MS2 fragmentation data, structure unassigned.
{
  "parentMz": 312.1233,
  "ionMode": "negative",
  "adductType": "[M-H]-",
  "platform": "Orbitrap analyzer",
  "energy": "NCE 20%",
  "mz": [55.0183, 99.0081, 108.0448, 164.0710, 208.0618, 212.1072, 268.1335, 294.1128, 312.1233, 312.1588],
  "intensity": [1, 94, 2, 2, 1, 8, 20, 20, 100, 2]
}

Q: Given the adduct [M-H]-, what is the neutral mass? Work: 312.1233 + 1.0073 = 313.1306 Da.
Of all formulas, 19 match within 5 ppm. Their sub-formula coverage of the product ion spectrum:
C8H17F2N7O4 -1.4 ppm, 98%
C18H19NO4 -2.7 ppm, 98%
C9H21FN5O4P -3.0 ppm, 97%
Result: C18H19NO4 (-2.7 ppm, RDBE 10). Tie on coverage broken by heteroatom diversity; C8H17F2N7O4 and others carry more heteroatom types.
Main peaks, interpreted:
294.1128 C18H16NO3-, loss of water (H2O)
268.1335 C17H18NO2-, loss of carbon dioxide (CO2)
212.1072 C14H14NO-, loss of C4H4O3
99.0081 C4H3O3-, loss of C14H15NO
Matched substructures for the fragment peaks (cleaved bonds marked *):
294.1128 *C(=O)CCC(=O)Nc1cccc(OCCc2ccccc2)c1
268.1335 *CCC(=O)Nc1cccc(OCCc2ccccc2)c1
212.1072 *Nc1cccc(OCCc2ccccc2)c1
99.0081 *C(=O)CCC(=O)O
Identification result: 4-oxo-4-[3-(2-phenylethoxy)anilino]butanoic acid (C18H19NO4) with SMILES O=C(O)CCC(=O)Nc1cccc(OCCc2ccccc2)c1.
